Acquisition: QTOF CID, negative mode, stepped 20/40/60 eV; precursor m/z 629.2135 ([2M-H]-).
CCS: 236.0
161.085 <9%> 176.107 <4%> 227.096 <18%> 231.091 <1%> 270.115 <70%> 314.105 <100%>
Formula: C17H17NO5
Which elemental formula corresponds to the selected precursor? C34H33N2O10-
Molecular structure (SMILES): COc1ccc2c(c1)CCCCN2C(=O)c1cc(C(=O)O)co1
